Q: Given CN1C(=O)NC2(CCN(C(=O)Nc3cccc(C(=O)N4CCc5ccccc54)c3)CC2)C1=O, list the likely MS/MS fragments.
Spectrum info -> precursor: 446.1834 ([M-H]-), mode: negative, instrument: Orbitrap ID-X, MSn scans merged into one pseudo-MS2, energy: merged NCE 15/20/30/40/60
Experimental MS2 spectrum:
high (>30%):
41.9984 [CNO-],182.0933 [C8H12N3O2-]
mid (5-30%):
138.0435 [C6H6N2O2-]
low (<5%):
40.0192 [C2H2N-],52.0192 [C3H2N-],113.0357 [C4H5N2O2-],123.0202 [C5H3N2O2-],139.0878 [C7H11N2O-]
